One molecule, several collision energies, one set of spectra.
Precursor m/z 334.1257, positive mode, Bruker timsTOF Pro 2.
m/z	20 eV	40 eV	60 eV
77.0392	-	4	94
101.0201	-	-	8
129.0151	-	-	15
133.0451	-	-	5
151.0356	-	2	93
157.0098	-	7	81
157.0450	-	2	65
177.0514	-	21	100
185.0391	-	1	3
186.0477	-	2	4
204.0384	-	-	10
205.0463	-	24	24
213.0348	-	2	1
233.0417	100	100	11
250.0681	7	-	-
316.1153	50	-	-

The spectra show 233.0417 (C13H7F2O2+) as the strongest signal at low energy, with 177.0514 (C11H7F2+) taking its place at high energy.
adduct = [M+H]+
fragments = 316.1153 C18H16F2NO2+; 233.0417 C13H7F2O2+; 205.0463 C12H7F2O+; 204.0384 C12H6F2O+; 177.0514 C11H7F2+; 157.0450 C11H6F+; 157.0098 C7H3F2O2+; 129.0151 C6H3F2O+
formula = C18H17F2NO3
smiles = O=C(NCC1(O)CCC1)c1cc(F)c(Oc2ccccc2)c(F)c1
